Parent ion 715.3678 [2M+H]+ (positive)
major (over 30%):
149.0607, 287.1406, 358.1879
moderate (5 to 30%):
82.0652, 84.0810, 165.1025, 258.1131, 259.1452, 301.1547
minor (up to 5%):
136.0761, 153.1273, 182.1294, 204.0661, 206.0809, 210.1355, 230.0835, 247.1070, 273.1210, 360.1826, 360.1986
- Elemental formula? C18H23N5O3
- Assign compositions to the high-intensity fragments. 358.1879 C18H24N5O3+, 210.1355 C9H16N5O+, 149.0607 C9H9O2+, 84.0810 C5H10N+, 82.0652 C5H8N+
- Diagnostic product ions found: 84.0810 = tetrahydropyridinium (piperidine type)
- Predicted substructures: amide, secondary amine, benzene ring, piperidine
- Deduced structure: Cc1c(C(=O)NC(C)c2ccc3c(c2)OCO3)nnn1C1CCNCC1
- Which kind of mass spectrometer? Bruker timsTOF Pro 2
- Energy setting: 40 eV
- Collision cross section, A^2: 273.2
